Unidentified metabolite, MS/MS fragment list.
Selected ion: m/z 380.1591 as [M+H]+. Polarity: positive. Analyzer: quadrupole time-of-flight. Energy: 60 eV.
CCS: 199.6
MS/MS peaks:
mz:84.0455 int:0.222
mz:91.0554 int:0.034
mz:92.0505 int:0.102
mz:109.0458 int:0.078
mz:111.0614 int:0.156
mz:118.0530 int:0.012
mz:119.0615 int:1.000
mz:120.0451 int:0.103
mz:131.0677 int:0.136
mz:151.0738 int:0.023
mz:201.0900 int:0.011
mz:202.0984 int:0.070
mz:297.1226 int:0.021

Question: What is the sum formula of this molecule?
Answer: C19H20F3N3O2
Question: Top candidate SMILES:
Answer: Cc1cc(=O)[nH]c(-c2ccc(NC(=O)C3CCCC(C(F)(F)F)C3)cc2)n1
